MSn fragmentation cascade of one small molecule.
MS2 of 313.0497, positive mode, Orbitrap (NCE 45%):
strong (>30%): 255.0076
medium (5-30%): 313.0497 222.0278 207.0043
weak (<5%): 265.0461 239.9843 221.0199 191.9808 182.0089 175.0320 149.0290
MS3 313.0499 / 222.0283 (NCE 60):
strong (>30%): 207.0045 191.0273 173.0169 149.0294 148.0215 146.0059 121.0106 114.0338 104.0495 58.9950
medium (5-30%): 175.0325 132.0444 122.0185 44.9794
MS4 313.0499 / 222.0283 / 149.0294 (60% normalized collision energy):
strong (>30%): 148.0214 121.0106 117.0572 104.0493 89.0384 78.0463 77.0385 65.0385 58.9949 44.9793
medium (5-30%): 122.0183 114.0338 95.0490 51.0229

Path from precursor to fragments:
C13H17N2OS3+, minus C3H7OS gives C10H10N2S2+
{"adduct": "[M+H]+", "formula": "C13H16N2OS3", "smiles": "CSc1nc(SC)c2c3c(sc2n1)COC(C)(C)C3"}
